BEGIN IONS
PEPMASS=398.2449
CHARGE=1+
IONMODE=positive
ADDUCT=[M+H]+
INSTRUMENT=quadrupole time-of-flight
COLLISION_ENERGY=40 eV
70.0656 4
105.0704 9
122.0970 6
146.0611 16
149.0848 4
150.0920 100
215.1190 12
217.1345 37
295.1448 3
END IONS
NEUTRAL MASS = 397.2365
PRECURSOR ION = C23H32N3O3+
FRAGMENTS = 217.1345 C13H17N2O+, 215.1190 C13H15N2O+, 150.0920 C9H12NO+, 149.0848 C9H11NO+, 146.0611 C9H8NO+, 122.0970 C8H12N+, 105.0704 C8H9+, 70.0656 C4H8N+
DIAGNOSTIC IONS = 70.0656 = pyrrolinium (proline/pyrrolidine immonium)
FORMULA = C23H31N3O3
RDBE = 10
GROUPS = methoxy; tertiary amine; urea; benzene ring; pyrrolidine; furan
SMILES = COCc1ccc(C2CCCN2C(=O)NCc2cccc(CN3CCCC3)c2)o1
